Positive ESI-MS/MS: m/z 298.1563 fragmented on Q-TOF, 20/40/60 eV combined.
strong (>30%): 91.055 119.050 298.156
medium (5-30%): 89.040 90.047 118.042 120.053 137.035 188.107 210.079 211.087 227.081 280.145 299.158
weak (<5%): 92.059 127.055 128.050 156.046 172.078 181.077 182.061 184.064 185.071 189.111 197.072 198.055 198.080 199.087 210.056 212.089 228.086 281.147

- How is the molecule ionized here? [M+H]+
- If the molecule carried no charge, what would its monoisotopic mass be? 297.1477
- What's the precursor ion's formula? C17H20N3O2+
- Notable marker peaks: 91.055 = benzyl/tropylium
- Chemical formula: C17H19N3O2
- Total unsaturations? 10
- Structure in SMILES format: O=C(Nc1cnccc1O)c1cccc(CN2CCCC2)c1
